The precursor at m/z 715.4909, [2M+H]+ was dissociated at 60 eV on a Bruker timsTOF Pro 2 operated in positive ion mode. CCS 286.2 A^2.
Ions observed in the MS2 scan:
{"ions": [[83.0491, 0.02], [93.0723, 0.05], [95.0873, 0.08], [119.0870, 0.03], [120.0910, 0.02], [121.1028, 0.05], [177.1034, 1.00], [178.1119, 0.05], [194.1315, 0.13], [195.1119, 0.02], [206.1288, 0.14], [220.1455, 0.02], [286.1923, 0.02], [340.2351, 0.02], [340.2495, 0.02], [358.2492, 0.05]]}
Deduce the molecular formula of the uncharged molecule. C21H31N3O2. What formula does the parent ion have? C42H63N6O4+. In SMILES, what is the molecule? O=C(c1cc(C2CCCCC2)n[nH]1)N1CC2(CCC2)C1C1CCOCC1.
